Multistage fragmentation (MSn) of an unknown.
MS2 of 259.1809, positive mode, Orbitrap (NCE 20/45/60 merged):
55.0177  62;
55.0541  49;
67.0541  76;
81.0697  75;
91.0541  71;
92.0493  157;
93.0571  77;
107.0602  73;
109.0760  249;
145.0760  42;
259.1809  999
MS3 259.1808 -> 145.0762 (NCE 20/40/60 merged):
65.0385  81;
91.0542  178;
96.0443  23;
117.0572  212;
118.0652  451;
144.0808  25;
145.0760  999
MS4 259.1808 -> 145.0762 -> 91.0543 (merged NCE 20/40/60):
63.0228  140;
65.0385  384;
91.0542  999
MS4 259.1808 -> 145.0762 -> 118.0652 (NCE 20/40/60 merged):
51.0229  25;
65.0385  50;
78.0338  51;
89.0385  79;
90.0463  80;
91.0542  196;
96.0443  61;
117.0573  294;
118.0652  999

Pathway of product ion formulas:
C16H23N2O+ -(C7H14O)-> C9H9N2+ -(C2H2N2)-> C7H7+
C16H23N2O+ -(C7H14O)-> C9H9N2+ -(CHN)-> C8H8N+
Question: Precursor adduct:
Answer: [M+H]+
Question: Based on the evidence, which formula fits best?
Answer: C16H22N2O
Question: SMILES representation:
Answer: c1ccncc1CNC(=O)C1CC1C1CCCCC1
